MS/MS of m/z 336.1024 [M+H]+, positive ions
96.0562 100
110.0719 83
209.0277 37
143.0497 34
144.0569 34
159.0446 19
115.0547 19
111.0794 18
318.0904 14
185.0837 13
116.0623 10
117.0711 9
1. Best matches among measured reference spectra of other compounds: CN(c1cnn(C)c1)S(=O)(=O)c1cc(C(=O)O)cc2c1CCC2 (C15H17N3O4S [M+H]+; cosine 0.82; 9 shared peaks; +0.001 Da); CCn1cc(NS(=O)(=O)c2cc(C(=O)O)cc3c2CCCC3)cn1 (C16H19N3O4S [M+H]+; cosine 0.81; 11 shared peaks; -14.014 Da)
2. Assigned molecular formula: C15H17N3O4S
3. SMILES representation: CCn1cc(NS(=O)(=O)c2cc(C(=O)O)cc3c2CCC3)cn1
4. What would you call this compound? 7-[(1-ethyl-1H-pyrazol-4-yl)sulfamoyl]-2,3-dihydro-1H-indene-5-carboxylic acid
5. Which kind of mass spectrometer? Bruker timsTOF Pro 2
6. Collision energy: 40 eV
